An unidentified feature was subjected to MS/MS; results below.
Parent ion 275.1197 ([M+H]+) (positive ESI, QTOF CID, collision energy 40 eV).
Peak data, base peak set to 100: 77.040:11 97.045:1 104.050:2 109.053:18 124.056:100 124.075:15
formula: C15H15FN2O2
smiles: COc1ccccc1NC(=O)CNc1ccccc1F
